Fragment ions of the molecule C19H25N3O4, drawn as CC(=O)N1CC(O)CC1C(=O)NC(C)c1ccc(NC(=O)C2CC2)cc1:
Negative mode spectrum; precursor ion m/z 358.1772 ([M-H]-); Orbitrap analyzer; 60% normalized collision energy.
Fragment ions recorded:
41.9981 21 CNO-
111.0561 16 C5H7N2O-
118.0660 9 C8H8N-
129.0664 100 C5H9N2O2-
160.0761 23 C10H10NO-
186.0919 27 C12H12NO-
